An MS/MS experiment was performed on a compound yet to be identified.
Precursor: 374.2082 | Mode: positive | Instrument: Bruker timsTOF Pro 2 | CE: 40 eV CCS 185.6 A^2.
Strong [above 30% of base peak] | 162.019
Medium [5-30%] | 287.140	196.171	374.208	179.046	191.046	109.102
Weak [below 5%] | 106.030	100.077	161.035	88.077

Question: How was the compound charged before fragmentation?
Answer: [M+H]+
Question: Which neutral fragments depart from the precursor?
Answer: C4H9NO (morpholine) to 287.140
Question: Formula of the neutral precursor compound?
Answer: C20H27N3O4
Question: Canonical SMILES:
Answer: O=C(NCC1(CN2CCOCC2)CCCCC1)c1ncoc1-c1ccco1
